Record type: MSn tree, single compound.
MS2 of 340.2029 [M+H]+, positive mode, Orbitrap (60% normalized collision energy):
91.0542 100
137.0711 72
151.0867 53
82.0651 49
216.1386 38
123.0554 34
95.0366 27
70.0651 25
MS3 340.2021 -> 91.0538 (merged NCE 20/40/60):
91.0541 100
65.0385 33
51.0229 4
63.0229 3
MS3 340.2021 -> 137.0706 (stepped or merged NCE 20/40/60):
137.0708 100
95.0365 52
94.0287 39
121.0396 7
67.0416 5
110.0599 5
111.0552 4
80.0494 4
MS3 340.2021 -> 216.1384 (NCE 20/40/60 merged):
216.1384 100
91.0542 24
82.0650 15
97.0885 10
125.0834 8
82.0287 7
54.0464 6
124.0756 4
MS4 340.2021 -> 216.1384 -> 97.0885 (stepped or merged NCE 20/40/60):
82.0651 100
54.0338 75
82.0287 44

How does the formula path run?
C20H26N3O2+ -(C13H19N3O2)-> C7H7+
C20H26N3O2+ -(C13H17NO)-> C7H9N2O+
C20H26N3O2+ -(C6H8N2O)-> C14H18NO+ -(C8H7O)-> C6H11N+
Chemical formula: C20H25N3O2
Translate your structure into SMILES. COc1cnccc1N1CCN(C(=O)C(C)Cc2ccccc2)CC1
